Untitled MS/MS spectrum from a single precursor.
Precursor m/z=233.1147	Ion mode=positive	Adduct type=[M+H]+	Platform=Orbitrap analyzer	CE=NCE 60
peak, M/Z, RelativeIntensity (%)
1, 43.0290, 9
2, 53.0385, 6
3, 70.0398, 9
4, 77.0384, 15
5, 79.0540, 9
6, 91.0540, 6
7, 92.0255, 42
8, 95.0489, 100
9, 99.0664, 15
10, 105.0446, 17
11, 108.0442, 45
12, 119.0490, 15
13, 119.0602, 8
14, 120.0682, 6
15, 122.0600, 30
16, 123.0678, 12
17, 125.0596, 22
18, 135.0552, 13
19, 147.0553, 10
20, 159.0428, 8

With [M+H]+ as the ion type, we get M = 233.1147 - 1.0073 = 232.1074.
Searched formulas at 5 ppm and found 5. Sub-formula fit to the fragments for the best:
C12H15F3O -0.3 ppm, 45%
C10H12N6O +0.7 ppm, 95%
C7H13FN6O2 -4.2 ppm, 91%
Final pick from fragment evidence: C10H12N6O, at +0.7 ppm, RDBE 8.
Key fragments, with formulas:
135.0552 C7H7N2O+, loss of C3H6N4
105.0446 C6H5N2+, loss of C4H8N4O
99.0664 C3H7N4+, loss of C7H6N2O
95.0489 C6H7O+, loss of C4H6N6
92.0255 C6H4O+, loss of C4H9N6
79.0540 C6H7+, loss of C4H6N6O
77.0384 C6H5+, loss of C4H8N6O; phenyl
Observed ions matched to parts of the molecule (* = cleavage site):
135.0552 *N=Nc1ccc(OC)cc1
105.0446 *N=Nc1ccc(*)cc1
99.0664 *c1c(N)n[nH]c1N
95.0489 *Oc1ccc(*)cc1
Match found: C10H12N6O / COc1ccc(N=Nc2c(N)n[nH]c2N)cc1
